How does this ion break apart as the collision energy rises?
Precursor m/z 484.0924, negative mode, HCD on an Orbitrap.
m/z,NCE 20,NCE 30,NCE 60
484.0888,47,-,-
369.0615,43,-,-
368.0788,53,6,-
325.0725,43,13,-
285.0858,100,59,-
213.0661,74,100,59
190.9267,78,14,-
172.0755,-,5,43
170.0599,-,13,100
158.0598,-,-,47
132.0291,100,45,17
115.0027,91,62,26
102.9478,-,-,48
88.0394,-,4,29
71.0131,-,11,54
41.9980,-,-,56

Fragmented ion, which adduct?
[M-H]-
Product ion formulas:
213.0661 C12H9N2O2-, 41.9980 CNO-
Which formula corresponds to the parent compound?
C23H20ClN3O7
What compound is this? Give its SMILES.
OC(=O)C(CC(=O)O)NC(=O)C(Cc1cc(=O)[nH]c2ccccc12)NC(=O)c1ccc(Cl)cc1
